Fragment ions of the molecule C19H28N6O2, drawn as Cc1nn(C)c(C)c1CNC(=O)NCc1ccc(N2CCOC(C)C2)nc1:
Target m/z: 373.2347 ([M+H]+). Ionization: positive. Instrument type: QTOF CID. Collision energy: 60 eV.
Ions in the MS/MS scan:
82.0645 8 C5H8N+
105.0443 8 C6H5N2+
107.0601 19 C6H7N2+
108.0684 8 C6H8N2+
111.0917 14 C6H11N2+
120.0816 21
123.0918 100 C7H11N2+
133.0398 20 C7H5N2O+
133.0763 31 C8H9N2+
134.0842 28 C8H10N2+
146.0836 15 C9H10N2+
162.0678 10 C8H8N3O+
166.0974 13 C8H12N3O+
174.0681 16 C9H8N3O+
176.0822 91 C9H10N3O+
234.1254 12 C12H16N3O2+
